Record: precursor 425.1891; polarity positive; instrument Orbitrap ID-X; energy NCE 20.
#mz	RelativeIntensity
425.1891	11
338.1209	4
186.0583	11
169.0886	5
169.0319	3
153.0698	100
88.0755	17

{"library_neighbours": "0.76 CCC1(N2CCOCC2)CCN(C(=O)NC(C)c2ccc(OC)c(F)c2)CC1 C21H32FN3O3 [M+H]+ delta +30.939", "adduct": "[M+H]+", "formula": "C24H28N2O3S", "precursor_ion": "C24H29N2O3S+", "groups": "tertiary amine, sulfonamide, benzene ring, morpholine", "smiles": "Cc1ccc(S(=O)(=O)NCC(c2cccc3ccccc23)N2CCOCC2)cc1C"}
